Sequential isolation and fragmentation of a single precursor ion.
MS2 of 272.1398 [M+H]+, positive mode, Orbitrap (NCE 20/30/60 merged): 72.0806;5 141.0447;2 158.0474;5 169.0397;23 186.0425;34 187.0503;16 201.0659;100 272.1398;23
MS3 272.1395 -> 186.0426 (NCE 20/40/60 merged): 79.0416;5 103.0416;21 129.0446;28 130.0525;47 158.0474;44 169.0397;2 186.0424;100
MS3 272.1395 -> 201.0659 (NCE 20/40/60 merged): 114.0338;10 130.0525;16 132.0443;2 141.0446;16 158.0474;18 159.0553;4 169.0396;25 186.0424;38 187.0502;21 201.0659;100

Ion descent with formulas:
C15H18N3O2+ -(C5H12N)-> C10H6N2O2+
C15H18N3O2+ -(C4H9N)-> C11H9N2O2+
- What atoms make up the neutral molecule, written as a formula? C15H17N3O2
- SMILES: COc1ccc2cc(NC(=O)N3CCCC3)ccc2n1
